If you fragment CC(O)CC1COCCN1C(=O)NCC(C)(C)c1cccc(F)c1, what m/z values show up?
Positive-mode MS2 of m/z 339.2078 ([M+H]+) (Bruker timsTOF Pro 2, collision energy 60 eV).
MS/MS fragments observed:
86.0606[100.0](C4H8NO+) 109.0456[18.6](C7H6F+)
104.0713[5.4] 98.0976[4.6](C6H12N+)
128.1077[3.7](C7H14NO+) 68.0497[2.7](C4H6N+)
